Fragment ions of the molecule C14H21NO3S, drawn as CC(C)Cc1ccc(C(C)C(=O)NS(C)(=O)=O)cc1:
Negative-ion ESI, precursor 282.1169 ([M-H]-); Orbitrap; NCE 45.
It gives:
30-100%: 41.998; 93.996 | 5-30%: 63.962; 72.009; 76.970; 78.985; 282.116
